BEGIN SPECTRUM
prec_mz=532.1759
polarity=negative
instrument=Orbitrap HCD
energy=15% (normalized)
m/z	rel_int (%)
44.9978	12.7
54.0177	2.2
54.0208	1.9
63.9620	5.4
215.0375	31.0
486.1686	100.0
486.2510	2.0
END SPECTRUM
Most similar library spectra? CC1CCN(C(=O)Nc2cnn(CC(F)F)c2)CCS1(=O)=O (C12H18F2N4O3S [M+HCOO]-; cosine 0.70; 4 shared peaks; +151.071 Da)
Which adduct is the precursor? [M+HCOO]-
Formulas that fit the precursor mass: C24H29N3O6S (0.0 ppm), C18H27F5N5O3P (+1.1 ppm), C18H32Cl2F5N3O2 (-3.0 ppm); 144 CHNOPSFCl formulas within 5 ppm
Formula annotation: C24H29N3O6S
Precursor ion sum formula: C25H30N3O8S-
Fragment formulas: 486.1686 C24H28N3O6S-, 215.0375 C9H11O4S-, 63.9620 O2S-
Which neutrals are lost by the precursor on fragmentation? CH2O2 (formic acid from the adduct) to 486.1686
Compound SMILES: COc1cc(CS(=O)(=O)c2nc3ccccc3n2CC(=O)N2CC(C)OC(C)C2)cc(OC)c1
